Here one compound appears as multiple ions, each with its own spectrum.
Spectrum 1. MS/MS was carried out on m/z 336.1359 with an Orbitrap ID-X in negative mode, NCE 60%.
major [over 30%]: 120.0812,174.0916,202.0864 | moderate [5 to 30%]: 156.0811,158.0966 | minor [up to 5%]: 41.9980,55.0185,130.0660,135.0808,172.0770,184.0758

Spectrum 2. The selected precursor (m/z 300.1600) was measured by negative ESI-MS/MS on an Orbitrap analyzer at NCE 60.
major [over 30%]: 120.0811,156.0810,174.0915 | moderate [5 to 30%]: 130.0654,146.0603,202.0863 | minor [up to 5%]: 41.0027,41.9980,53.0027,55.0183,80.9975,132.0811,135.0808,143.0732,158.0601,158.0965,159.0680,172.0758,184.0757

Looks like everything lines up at 301.1665 from 336.1359 as [M+Cl]-, 301.1673 from 300.1600 as [M-H]- neutral.
Q: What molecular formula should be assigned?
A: C18H23NO3
Q: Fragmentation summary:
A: from the [M-H]- precursor, 202.0863 C12H12NO2-; 174.0915 C11H12NO-; 156.0810 C11H10N-; 146.0603 C9H8NO-; 120.0811 C8H10N-
Q: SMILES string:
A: Cc1ccc(C)c(NC(=O)C2CC(=O)OC23CCCCC3)c1
